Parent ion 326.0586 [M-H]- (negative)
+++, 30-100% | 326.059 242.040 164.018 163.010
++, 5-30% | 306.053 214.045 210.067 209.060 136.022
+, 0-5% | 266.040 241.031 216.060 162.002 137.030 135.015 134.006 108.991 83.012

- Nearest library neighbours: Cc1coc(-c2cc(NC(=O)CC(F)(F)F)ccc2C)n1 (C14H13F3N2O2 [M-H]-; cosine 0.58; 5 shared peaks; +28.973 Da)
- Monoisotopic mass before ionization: 327.0653
- Candidate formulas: C14H12F3N3OS (+1.7 ppm), C14H15FNO5P (-4.0 ppm), C16H13N3O3S (-5.8 ppm), C9H15F2N5O2S2 (+7.2 ppm), C24H9NO (-7.8 ppm); 78 CHNOPSFCl formulas within 10 ppm
- What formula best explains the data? C14H12F3N3OS
- Annotate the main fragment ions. 306.053 C14H10F2N3OS-; 242.040 C12H8N3OS-; 164.018 C8H6NOS-
- Anyone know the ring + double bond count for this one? 9
- Proposed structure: Cc1cc(Sc2ncccn2)ccc1NC(=O)CC(F)(F)F
- Instrument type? Bruker timsTOF Pro 2
- Collision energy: 20/40/60 eV combined
- CCS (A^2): 175.0
